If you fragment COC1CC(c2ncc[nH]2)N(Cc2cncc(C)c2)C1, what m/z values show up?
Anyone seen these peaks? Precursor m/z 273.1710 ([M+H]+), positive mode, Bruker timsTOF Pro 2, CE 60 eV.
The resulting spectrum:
M/Z        Relative   Annotation
69.045     2          C3H5N2+
77.039     80         C6H5+
78.034     5          C5H4N+
79.055     42
106.066    100        C7H8N+
CCS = 230.2
